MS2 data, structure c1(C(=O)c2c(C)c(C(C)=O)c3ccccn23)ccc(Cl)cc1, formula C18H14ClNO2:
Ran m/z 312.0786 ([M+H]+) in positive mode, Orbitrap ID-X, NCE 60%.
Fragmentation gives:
43.0179 5
129.0105 11
138.9950 100
139.0059 23
158.0607 2
